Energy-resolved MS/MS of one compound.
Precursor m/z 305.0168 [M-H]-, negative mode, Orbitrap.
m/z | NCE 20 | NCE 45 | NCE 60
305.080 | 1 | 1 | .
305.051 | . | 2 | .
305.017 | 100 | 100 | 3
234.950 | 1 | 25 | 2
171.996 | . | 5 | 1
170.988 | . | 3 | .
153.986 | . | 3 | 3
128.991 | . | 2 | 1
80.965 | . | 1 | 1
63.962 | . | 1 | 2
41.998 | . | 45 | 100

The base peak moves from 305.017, C11H11ClFN2O3S-, at the lowest energy to 41.998, CNO-, at the highest.
Formula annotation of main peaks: 41.998 CNO-. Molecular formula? C11H12ClFN2O3S. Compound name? 3-Chloro-4-fluoro-N-(pyrrolidin-1-ylsulfonyl)benzamide. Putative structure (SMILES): O=C(NS(=O)(=O)N1CCCC1)c1ccc(F)c(Cl)c1.
